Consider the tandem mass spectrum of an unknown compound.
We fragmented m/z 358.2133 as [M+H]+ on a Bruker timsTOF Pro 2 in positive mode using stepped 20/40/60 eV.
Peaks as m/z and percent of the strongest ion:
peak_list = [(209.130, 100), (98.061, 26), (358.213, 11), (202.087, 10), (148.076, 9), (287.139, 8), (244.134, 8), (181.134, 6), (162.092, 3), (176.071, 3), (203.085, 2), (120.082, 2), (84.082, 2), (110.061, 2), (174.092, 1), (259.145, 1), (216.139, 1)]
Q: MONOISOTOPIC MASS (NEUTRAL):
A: 357.2052
Q: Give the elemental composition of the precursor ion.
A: C20H28N3O3+
Q: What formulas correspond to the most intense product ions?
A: 287.139 C16H19N2O3+, 209.130 C11H17N2O2+, 202.087 C12H12NO2+, 148.076 C9H10NO+, 98.061 C5H8NO+
Q: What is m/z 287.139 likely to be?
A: C16H19N2O3+
Q: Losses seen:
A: C4H9N (pyrrolidine) to 287.139
Q: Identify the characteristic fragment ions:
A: 84.082 = tetrahydropyridinium (piperidine type)
Q: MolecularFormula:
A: C20H27N3O3
Q: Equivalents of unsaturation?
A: 9
Q: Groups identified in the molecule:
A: amide; urea; benzene ring; piperidine; pyrrolidine
Q: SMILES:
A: Cc1ccc2c(c1)OCCN2C(=O)C1CCCN(C(=O)N2CCCC2)C1
